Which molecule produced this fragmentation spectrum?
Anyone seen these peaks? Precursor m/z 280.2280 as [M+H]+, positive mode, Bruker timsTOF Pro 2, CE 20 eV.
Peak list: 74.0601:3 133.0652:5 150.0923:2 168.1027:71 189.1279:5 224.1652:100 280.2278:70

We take [M+H]+, so the intact neutral weighs 280.2280 - 1.0073 = 279.2207 Da.
A 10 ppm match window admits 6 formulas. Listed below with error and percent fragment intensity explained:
C14H30FNO3 -0.9 ppm, 2%
C17H29NO2 +3.2 ppm, 94%
C10H26FN7O +8.7 ppm, 4%
The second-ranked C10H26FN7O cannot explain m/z 168.1027, whereas C17H29NO2 assigns it as C9H14NO2+.
Formula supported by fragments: C17H29NO2, +3.2 ppm, RDBE 4.
Annotated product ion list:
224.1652 C13H22NO2+, loss of butene (C4H8)
189.1279 C13H17O+, loss of C4H13NO
168.1027 C9H14NO2+, loss of C8H16
133.0652 C9H9O+, loss of C8H21NO
74.0601 C3H8NO+, loss of C14H22O
These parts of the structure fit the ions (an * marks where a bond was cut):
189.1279 *CC(*)COc1ccccc1C(C)(C)C
168.1027 *NCC(O)COc1ccccc1*
74.0601 *CC(O)CN*
Pretty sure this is 1-(tert-butylamino)-3-(2-tert-butylphenoxy)propan-2-ol, C17H29NO2, SMILES CC(C)(C)NCC(O)COc1ccccc1C(C)(C)C.
